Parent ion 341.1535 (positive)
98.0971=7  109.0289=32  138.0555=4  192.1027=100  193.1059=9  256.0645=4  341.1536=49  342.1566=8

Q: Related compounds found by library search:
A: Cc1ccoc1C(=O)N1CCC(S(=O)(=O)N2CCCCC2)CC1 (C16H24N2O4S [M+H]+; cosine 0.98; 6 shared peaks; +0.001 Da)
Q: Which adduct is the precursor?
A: [M+H]+
Q: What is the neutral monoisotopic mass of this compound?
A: 340.1457
Q: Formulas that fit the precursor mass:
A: C24H20O2 (-0.3 ppm), C16H24N2O4S (+1.6 ppm), C13H22F6O3 (-3.2 ppm), C9H21FN8O3S (+6.1 ppm); 58 CHNOPSFCl formulas within 10 ppm
Q: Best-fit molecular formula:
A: C16H24N2O4S
Q: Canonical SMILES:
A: C1CC(S(=O)(=O)N2CCCCC2)CCN1C(=O)c1ccc(C)o1
Q: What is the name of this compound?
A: 1-(5-methylfuran-2-carbonyl)-4-(piperidine-1-sulfonyl)piperidine
Q: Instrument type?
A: Bruker timsTOF Pro 2
Q: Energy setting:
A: 20 eV
Q: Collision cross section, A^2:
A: 178.8
